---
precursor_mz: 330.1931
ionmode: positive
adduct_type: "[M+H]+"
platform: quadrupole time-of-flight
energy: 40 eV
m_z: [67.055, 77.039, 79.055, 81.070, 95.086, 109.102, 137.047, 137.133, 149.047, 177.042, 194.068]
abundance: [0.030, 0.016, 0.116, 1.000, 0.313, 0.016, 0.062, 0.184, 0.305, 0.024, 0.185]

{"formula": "C17H23N5O2", "rdbe": "9", "groups": "amide, pyrazole, pyrimidine", "smiles": "CC1(C)C2CCC1(C)C(NC(=O)Cn1[nH]cc3c(=O)ncnc1-3)C2"}
